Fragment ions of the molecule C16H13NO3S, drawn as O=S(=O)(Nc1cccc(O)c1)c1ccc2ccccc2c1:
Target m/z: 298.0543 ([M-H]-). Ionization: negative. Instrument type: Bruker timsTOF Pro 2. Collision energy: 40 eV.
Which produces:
92.0137 8
107.0370 66
108.0448 100
115.0550 3
127.0550 24
141.0703 11
142.0652 18
143.0500 30
165.0722 2
166.0662 92
167.0497 3
170.9995 2
191.0169 10
193.0643 6
206.0970 2
216.0806 2
232.0761 21
234.0924 54
298.0538 21
